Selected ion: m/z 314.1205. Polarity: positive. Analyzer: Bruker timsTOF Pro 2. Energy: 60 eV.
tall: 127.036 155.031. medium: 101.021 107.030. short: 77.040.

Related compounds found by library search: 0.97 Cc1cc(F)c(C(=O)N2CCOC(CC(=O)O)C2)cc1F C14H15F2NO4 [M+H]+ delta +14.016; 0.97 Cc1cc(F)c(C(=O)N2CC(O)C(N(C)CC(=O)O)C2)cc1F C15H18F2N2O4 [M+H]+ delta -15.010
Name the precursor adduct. [M+H]+
Theoretical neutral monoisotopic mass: 313.1126
Formulas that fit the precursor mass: C12H18F3NO5 (-1.5 ppm), C15H17F2NO4 (+2.1 ppm), C13H16F5NO2 (+9.9 ppm); 43 CHNOPSFCl formulas within 10 ppm
Write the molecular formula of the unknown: C15H17F2NO4
Fragment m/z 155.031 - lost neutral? C7H13NO3
Any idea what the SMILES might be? Cc1cc(F)c(C(=O)N(CC(=O)O)C2CCOCC2)cc1F
